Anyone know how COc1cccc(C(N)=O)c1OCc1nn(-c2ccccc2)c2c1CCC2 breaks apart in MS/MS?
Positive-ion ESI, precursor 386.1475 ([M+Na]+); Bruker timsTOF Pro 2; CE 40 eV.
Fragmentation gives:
- 370.118   84
- 338.109   154
- 220.099   51
- 198.116   40 [C13H14N2+]
- 197.108   618 [C13H13N2+]
- 189.040   1000 [C11H6N2Na+]
- 182.010   214
- 174.015   125 [C7H5NNaO3+]
- 169.076   34 [C11H9N2+]
- 158.091   23
- 92.050   83 [C6H6N+]
CCS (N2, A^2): 261.6
